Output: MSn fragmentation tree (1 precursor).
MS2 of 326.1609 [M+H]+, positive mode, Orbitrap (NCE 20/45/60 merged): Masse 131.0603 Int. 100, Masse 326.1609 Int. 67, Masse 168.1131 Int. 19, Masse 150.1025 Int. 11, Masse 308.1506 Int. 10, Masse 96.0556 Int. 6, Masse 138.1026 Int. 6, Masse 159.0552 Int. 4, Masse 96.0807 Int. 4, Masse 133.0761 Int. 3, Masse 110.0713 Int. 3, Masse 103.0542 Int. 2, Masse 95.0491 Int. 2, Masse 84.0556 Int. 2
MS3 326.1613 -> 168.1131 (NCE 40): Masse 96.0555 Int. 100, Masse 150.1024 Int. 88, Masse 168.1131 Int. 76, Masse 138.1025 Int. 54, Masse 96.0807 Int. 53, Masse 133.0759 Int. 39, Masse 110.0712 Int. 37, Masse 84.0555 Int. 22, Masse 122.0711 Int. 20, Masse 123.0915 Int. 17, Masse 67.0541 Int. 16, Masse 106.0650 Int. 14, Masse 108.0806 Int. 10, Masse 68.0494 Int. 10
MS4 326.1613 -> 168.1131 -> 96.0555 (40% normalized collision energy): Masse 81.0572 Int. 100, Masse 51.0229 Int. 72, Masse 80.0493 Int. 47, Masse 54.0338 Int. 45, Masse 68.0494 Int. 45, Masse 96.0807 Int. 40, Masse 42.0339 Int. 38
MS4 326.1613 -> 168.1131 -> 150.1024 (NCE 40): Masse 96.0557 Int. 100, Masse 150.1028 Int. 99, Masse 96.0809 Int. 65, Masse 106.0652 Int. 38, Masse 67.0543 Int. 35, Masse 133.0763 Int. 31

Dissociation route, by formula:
C17H20N5O2+ -(C9H6N2O)-> C8H14N3O+ -(C4H8O)-> C4H6N3+
C17H20N5O2+ -(C9H6N2O)-> C8H14N3O+ -(H2O)-> C8H12N3+
{"formula": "C17H19N5O2", "name": "2-(1H-indazol-6-yl)-N-[5-(oxan-4-yl)-1H-pyrazol-3-yl]acetamide", "smiles": "O=C(Cc1ccc2cn[nH]c2c1)Nc1cc(C2CCOCC2)[nH]n1"}
